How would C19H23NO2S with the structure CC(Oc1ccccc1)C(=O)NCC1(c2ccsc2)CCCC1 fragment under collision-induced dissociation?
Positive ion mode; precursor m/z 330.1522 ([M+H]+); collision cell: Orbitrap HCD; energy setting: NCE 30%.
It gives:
| m/z | rel. int. | ion |
|---|---|---|
| 56.0492 | 5 | C3H6N+ |
| 81.0695 | 12 | C6H9+ |
| 97.0103 | 64 | C5H5S+ |
| 98.0961 | 14 | C6H12N+ |
| 108.0440 | 12 |  |
| 121.0645 | 100 | C8H9O+ |
| 150.0912 | 7 | C9H12NO+ |
| 165.0732 | 31 | C10H13S+ |
| 166.0862 | 11 | C9H12NO2+ |
| 191.0891 | 4 |  |
| 208.1157 | 7 | C12H18NS+ |
| 330.1521 | 5 | C19H24NO2S+ |
